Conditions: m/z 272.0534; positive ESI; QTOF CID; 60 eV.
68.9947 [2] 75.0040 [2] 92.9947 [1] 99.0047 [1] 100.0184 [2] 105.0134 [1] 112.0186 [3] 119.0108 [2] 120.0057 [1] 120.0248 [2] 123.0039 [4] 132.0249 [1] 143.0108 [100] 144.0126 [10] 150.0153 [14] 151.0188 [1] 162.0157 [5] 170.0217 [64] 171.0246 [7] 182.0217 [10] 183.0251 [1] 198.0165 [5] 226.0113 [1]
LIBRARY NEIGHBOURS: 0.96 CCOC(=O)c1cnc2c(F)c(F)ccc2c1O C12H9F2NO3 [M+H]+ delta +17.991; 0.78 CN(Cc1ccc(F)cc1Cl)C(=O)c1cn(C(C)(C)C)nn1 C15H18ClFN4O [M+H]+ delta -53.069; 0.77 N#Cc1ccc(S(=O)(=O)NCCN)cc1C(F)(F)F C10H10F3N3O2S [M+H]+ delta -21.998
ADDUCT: [M+H]+
NEUTRAL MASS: 271.0456
CANDIDATE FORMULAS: C8H14ClNO7 (+0.9 ppm), C8H18NO3PS2 (-1.7 ppm), C12H8F3NO3 (+1.8 ppm), C8H15FNO4PS (+6.6 ppm); 29 CHNOPSFCl formulas within 10 ppm
FORMULA: C12H8F3NO3
FRAGMENTS: 198.0165 C9H3F3NO+; 182.0217 C9H3F3N+; 170.0217 C8H3F3N+; 150.0153 C8H2F2N+
RDBE: 8
NAME: ethyl 6,7,8-trifluoro-4-hydroxyquinoline-3-carboxylate
SMILES: CCOC(=O)c1c[nH]c2c(F)c(F)c(F)cc2c1=O
